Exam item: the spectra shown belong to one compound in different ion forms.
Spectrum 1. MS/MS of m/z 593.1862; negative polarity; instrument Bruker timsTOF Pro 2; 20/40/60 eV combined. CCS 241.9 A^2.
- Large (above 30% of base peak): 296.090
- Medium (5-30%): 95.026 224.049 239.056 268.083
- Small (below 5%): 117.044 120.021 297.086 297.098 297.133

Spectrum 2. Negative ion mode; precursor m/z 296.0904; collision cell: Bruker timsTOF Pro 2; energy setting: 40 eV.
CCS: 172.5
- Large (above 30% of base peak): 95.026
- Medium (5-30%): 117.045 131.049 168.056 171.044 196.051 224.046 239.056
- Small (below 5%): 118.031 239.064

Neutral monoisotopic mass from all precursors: 297.0967 from 593.1862 as [2M-H]-, 297.0977 from 296.0904 as [M-H]-.
Assigned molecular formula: C13H11N7O2. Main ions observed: from the [M-H]- precursor, 196.051 C11H6N3O-, 168.056 C10H6N3-, 118.031 C7H4NO-, 95.026 C4H3N2O-. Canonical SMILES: Cn1nnnc1-c1cccc(NC(=O)c2ccc(=O)[nH]n2)c1.
